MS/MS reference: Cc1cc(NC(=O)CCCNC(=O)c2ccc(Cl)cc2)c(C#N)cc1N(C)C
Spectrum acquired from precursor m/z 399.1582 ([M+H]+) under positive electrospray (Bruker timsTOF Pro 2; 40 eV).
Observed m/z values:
S, > 30 %: 138.995 [C7H4ClO+]
M, 5–30 %: 111.000 [C6H4Cl+]; 244.146
W, ≤ 5 %: 243.161 [C14H19N4+]
